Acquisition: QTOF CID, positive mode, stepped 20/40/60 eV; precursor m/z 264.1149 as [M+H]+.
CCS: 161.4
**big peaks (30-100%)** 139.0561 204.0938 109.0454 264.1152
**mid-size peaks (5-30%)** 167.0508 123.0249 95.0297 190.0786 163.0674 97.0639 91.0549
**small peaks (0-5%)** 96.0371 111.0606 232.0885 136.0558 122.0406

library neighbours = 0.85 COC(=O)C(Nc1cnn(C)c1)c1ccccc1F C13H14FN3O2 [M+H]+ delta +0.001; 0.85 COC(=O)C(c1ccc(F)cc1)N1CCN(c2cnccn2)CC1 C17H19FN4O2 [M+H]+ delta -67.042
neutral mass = 263.1070
formula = C13H14FN3O2
fragments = 204.0938 C11H11FN3+, 139.0561 C8H8FO+, 109.0454 C7H6F+
name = methyl 2-(4-fluorophenyl)-2-[(1-methyl-1H-pyrazol-4-yl)amino]acetate
smiles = COC(=O)C(Nc1cnn(C)c1)c1ccc(F)cc1
